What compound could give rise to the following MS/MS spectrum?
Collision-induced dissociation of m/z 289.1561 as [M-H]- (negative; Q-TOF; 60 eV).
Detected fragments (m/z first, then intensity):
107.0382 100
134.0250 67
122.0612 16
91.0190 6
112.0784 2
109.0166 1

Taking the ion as [M-H]-, the neutral mass is 289.1561 + 1.0073 = 290.1634 Da.
Q: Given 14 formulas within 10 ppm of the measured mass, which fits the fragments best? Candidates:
C16H22N2O3 +1.2 ppm, 100%
C9H22N8OS -1.2 ppm, 100%
C11H23ClN6O +4.1 ppm, 96%
C10H23N6O2P +4.7 ppm, 65%
C9H19FN8O2 +6.5 ppm, 65%
Candidate C16H22N2O3 preferred (+1.2 ppm, RDBE 7); candidates such as C9H22N8OS achieve the same coverage only with more heteroatom kinds.
Main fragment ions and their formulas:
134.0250 C7H4NO2-, loss of C9H17NO
122.0612 C7H8NO-, loss of C9H13NO2
107.0382 C6H5NO-, loss of C10H16NO2
91.0190 C6H3O-, loss of C10H18N2O2
Here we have 2-(1-cyclobutyl-N-ethylformamido)-N-(3-methoxyphenyl)acetamide, C16H22N2O3, whose SMILES is CCN(CC(=O)Nc1cccc(OC)c1)C(=O)C1CCC1.
